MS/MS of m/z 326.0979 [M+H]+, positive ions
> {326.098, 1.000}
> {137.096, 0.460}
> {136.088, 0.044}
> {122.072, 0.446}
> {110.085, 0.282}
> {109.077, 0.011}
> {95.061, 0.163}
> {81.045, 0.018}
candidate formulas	C14H16FN3O3S (+3.0 ppm), C8H18F3N3O5S (-4.0 ppm), C8H17Cl2N9O (-8.3 ppm), C11H17F6NOS (-8.9 ppm), C14H13F2N3O4 (+9.9 ppm); 67 CHNOPSFCl formulas within 10 ppm
formula	C14H16FN3O3S
precursor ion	C14H17FN3O3S+
rdbe	8
smiles	COc1cc(S(=O)(=O)Nc2ccc(N(C)C)nc2)ccc1F
name	N-[6-(dimethylamino)pyridin-3-yl]-4-fluoro-3-methoxybenzene-1-sulfonamide
instrument	Bruker timsTOF Pro 2
collision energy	stepped 20/40/60 eV
ccs	177.4
